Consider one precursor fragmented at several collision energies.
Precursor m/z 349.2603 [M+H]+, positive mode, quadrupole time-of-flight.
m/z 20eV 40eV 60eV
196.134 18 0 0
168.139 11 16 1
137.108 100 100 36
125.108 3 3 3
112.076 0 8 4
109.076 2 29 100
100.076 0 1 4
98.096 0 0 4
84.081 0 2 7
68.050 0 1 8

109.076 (C6H9N2+) becomes the base peak at high energy, while 137.108 (C8H13N2+) holds that role at low energy.
1. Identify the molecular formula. C19H32N4O2
2. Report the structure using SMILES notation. CCn1nc(C)c(CNC(=O)C(CC(C)C)N2CCCCC2=O)c1C
